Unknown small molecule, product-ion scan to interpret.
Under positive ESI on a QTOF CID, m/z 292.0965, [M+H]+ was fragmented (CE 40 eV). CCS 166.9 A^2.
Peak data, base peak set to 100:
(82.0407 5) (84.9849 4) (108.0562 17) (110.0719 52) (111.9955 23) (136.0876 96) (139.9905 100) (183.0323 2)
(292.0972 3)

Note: [M+H]+ assumed; M = 292.0965 - 1.0073 = 291.0892 Da.
Mass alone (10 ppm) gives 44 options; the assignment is C13H14ClN5O, error +1.8 ppm, RDBE 9.
Interpretation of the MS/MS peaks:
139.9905 C6H3ClNO+, loss of C7H12N4
136.0876 C7H10N3+, loss of C6H5ClN2O
111.9955 C5H3ClN+, loss of C8H12N4O
110.0719 C5H8N3+, loss of C8H7ClN2O
108.0562 C5H6N3+, loss of C8H9ClN2O
82.0407 C3H4N3+, loss of C10H11ClN2O
Fragments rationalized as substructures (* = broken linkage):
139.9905 *C(=O)c1ccncc1Cl
136.0876 *C(C)c1nnc2n1CCC2
111.9955 *c1ccncc1Cl
110.0719 *c1nnc2n1CCC2
Top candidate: 3-chloro-N-(1-{5H,6H,7H-pyrrolo[2,1-c][1,2,4]triazol-3-yl}ethyl)pyridine-4-carboxamide, C13H14ClN5O, SMILES CC(NC(=O)c1ccncc1Cl)c1nnc2n1CCC2
Stereoisomers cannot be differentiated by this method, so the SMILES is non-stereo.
